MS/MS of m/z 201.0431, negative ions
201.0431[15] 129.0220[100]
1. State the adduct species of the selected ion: [M-H]-
2. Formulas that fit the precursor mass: C6H7FN4O3 (+0.8 ppm), C4H9F3N4S (+1.9 ppm), C8H11ClN2O2 (-2.6 ppm); 4 CHNOPSFCl formulas within 5 ppm
3. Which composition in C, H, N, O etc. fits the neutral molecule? C8H11ClN2O2
4. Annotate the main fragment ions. 129.0220 C5H6ClN2-
5. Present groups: carboxylic acid, pyrazole, aryl chloride
6. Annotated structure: Cc1nn(CCC(=O)O)c(C)c1Cl
7. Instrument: Orbitrap ID-X
8. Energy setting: NCE 15
